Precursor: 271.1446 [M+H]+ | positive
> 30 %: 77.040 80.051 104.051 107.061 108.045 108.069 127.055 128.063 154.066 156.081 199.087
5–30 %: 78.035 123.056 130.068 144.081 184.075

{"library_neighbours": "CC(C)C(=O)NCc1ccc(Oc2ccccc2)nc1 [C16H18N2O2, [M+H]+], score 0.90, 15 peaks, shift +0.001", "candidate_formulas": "C16H18N2O2 (+1.8 ppm), C14H23O3P (-4.3 ppm), C11H19ClN6 (+5.0 ppm), C11H24FO4P (-8.5 ppm); 20 CHNOPSFCl formulas within 10 ppm", "formula": "C16H18N2O2", "smiles": "CCCC(=O)NCc1ccc(Oc2ccccc2)nc1", "instrument": "Bruker timsTOF Pro 2", "collision_energy": "60 eV", "ccs": "168.9"}
